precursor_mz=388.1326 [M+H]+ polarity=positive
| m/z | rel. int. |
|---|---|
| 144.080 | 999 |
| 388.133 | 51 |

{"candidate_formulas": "C19H21N3O4S (+0.1 ppm), C17H23FNO6P (+1.6 ppm), C13H24Cl2F5N3 (-3.7 ppm), C12H24ClFN5O4P (+3.8 ppm), C17H26NO5PS (-4.2 ppm); 64 CHNOPSFCl formulas within 5 ppm", "formula": "C19H21N3O4S", "precursor_ion": "C19H22N3O4S+", "fragments": "144.080 C10H10N+", "groups": "amide; methoxy; sulfonamide; benzene ring; indole", "smiles": "COc1ccc(S(=O)(=O)NCCc2c[nH]c3ccccc23)cc1NC(C)=O", "instrument": "Orbitrap ID-X", "collision_energy": "15% (normalized)"}
